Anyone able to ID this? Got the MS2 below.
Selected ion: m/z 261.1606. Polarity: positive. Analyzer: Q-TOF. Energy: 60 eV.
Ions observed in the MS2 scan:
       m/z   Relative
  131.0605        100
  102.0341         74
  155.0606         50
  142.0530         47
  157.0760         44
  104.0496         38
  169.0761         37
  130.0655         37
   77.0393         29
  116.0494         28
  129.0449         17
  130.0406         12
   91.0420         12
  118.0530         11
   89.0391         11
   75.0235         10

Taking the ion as [M+H]+, the neutral mass is 261.1606 - 1.0073 = 260.1533 Da.
Candidate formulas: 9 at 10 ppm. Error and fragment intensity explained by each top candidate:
C8H20N8S +0.6 ppm, 7%
C15H20N2O2 +3.3 ppm, 84%
C8H17FN8O +9.2 ppm, 48%
Going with C15H20N2O2 here - most fragments fit it, +3.3 ppm off, RDBE 7.
The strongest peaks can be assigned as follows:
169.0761 C11H9N2+, loss of C4H12O2
157.0760 C10H9N2+, loss of C5H12O2
155.0606 C10H7N2+, loss of C5H14O2
142.0530 C9H6N2+, loss of C6H15O2
131.0605 C8H7N2+, loss of C7H14O2
104.0496 C7H6N+, loss of C8H15NO2
102.0341 C7H4N+, loss of C8H17NO2
Proposed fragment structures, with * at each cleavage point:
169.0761 *N(CC(*)(C)C)c1ccc(C#N)cc1
142.0530 *CN(C*)c1ccc(C#N)cc1
104.0496 *c1ccc(C#N)cc1
102.0341 *c1ccc(C#N)cc1
So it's COCC1CN(c2ccc(C#N)cc2)CC(C)(C)O1, which fits C15H20N2O2.
